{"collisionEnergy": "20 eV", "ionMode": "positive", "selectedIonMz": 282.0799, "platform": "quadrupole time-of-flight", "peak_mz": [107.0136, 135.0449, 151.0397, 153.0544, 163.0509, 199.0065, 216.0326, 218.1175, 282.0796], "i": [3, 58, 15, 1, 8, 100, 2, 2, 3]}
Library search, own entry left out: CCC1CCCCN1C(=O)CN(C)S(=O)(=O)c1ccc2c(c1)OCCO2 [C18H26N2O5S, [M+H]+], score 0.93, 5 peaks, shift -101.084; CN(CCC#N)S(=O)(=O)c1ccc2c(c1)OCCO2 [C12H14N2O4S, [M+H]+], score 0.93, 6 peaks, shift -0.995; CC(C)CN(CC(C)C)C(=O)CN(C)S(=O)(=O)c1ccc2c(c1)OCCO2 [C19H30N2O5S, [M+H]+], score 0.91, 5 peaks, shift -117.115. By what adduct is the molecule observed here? [M+H-H2O]+. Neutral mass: 299.0827. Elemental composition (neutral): C13H17NO5S. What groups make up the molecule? alcohol, sulfonamide, benzene ring. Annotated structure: O=S(=O)(NCC1(O)CCC1)c1ccc2c(c1)OCCO2.
